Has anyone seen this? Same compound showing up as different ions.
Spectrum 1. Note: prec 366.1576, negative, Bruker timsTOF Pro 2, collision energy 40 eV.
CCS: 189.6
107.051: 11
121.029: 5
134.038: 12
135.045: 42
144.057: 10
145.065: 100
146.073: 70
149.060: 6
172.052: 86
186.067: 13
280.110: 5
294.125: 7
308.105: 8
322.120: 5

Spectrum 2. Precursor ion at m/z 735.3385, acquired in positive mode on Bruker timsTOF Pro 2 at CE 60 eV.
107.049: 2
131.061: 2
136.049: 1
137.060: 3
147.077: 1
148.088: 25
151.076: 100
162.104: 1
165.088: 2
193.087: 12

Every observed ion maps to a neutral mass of 367.1649 from 366.1576 as [M-H]-; 367.1656 from 735.3385 as [2M+H]+.
1. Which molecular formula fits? C19H21N5O3
2. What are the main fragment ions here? from the [M-H]- precursor, 149.060 C9H9O2-, 145.065 C10H9O-, 144.057 C8H6N3-, 135.045 C8H7O2-, 107.051 C7H7O-
3. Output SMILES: COc1ccc(CCC(=O)Nc2cc(-n3cnnn3)ccc2C)cc1OC
4. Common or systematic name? 3-(3,4-dimethoxyphenyl)-N-[2-methyl-5-(1H-1,2,3,4-tetrazol-1-yl)phenyl]propanamide
